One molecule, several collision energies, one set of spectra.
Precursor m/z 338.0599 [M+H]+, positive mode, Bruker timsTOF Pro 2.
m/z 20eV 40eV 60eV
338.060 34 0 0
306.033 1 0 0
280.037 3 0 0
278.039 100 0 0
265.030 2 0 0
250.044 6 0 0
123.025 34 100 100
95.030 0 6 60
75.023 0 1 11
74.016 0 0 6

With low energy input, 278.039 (C14H10ClFNO2+) is the prominent product ion; with high energy input, 123.025 (C7H4FO+) is.
FRAGMENTS	278.039 C14H10ClFNO2+, 123.025 C7H4FO+, 95.030 C6H4F+, 75.023 C6H3+
FORMULA	C16H13ClFNO4
SMILES	COC(=O)COc1ccc(NC(=O)c2ccccc2F)cc1Cl
